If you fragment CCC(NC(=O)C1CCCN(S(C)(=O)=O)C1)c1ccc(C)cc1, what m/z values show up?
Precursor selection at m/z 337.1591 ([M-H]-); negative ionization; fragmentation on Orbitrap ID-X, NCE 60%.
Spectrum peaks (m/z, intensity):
         m/z       I(rel)          ion
      63.962           95         O2S-
      78.985           99      CH3O2S-
      93.996          100     CH4NO2S-
     190.123           46    C12H16NO-
     259.181           54   C16H23N2O-
